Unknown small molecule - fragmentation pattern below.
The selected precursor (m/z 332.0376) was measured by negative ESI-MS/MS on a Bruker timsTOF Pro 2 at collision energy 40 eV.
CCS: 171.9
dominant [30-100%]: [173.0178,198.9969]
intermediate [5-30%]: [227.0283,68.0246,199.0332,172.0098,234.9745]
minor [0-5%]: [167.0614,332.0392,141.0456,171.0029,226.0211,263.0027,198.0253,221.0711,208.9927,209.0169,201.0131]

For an [M-H]- ion, the uncharged species has mass 332.0376 + 1.0073 = 333.0449 Da.
Of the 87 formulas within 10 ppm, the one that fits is C14H12ClN5OS (-0.7 ppm, RDBE 11).
What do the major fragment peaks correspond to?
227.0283 C12H7N2OS-, loss of C2H4ClN3
199.0332 C11H7N2S-, loss of C3H4ClN3O
198.9969 C10H3N2OS-, loss of C4H8ClN3
173.0178 C9H5N2S-, loss of C5H6ClN3O
68.0246 C2H2N3-, loss of C12H9ClN2OS
What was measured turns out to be CC(C(=O)Nc1cccnc1-c1ccc(Cl)s1)n1cncn1, i.e. C14H12ClN5OS.
